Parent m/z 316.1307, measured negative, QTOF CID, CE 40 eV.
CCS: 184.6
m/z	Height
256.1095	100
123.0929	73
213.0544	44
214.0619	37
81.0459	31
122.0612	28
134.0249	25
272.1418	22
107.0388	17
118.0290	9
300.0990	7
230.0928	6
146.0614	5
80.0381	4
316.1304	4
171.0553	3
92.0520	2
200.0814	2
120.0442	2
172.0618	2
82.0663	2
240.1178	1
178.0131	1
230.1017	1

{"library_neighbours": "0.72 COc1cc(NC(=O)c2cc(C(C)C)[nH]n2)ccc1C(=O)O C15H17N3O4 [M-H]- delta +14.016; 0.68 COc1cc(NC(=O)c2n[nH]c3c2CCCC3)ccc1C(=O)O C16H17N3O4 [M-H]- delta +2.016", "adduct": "[M-H]-", "neutral_mass": "317.1376", "formula": "C16H19N3O4", "precursor_ion": "C16H18N3O4-", "smiles": "CC(C)n1cc(C(=O)Nc2ccc(C(=O)O)c(OC)c2)c(C)n1"}
